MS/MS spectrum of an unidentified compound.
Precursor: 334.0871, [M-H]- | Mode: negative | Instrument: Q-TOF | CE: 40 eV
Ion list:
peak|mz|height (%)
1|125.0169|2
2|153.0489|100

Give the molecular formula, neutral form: C15H17N3O4S. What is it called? 2-{1-[2-(3,5-dimethyl-1,2-oxazol-4-yl)acetyl]pyrrolidin-2-yl}-1,3-thiazole-4-carboxylic acid. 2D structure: C(=O)(Cc1c(C)noc1C)N1CCCC1c1nc(C(=O)O)cs1.
